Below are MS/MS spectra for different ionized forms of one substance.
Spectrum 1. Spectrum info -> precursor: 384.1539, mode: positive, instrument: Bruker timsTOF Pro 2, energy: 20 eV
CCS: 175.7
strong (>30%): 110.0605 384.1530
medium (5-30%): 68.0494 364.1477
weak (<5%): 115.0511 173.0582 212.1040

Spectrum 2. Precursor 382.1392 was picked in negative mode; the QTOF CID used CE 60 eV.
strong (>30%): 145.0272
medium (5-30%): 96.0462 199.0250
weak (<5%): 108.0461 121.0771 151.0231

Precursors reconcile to 383.1466 from 384.1539 as [M+H]+; 383.1465 from 382.1392 as [M-H]-.
FORMULA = C18H20F3N3O3
FRAGMENTS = from the [M-H]- precursor, 199.0250 C9H4F3NO-; 145.0272 C7H4F3-
SMILES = Cc1noc(C)c1CN(C)C(=O)C(=O)NC(C)c1cccc(C(F)(F)F)c1
